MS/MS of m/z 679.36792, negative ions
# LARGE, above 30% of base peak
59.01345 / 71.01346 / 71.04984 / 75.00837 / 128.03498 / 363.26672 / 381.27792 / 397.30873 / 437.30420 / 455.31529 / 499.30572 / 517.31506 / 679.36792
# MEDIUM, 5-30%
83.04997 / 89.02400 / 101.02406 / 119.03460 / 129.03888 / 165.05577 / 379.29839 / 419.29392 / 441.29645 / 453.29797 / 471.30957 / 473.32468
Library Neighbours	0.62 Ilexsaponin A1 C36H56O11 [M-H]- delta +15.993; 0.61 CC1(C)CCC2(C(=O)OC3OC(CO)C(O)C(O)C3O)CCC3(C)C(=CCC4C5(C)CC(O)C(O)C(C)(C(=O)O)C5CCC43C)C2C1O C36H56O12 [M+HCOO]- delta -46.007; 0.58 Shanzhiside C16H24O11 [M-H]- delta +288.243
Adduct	[M-H]-
Neutral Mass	680.3772
Formula	C36H56O12
Precursor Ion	C36H55O12-
Diagnostic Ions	59.01345 = acetate or sugar cross-ring ion
Class	Prenol lipids / Terpene glycosides
Np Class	Terpenoids; Triterpenoids
Name	Suavissimoside R1
Smiles	CC1CCC2(C(=O)OC3OC(CO)C(O)C(O)C3O)CCC3(C)C(=CCC4C5(C)CC(O)C(O)C(C)(C(=O)O)C5CCC43C)C2C1(C)O
Main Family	Rosaceae
Instrument	Orbitrap ID-X
Collision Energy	merged NCE 20/45/60
